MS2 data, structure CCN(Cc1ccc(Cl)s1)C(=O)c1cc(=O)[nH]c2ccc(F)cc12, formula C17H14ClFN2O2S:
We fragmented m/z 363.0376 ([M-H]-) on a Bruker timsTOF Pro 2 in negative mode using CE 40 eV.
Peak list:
#peak_mz Abund
363.0382 8
298.0225 10
265.0788 6
265.0422 5
233.0736 31
162.0366 100
161.0282 7
142.0302 12
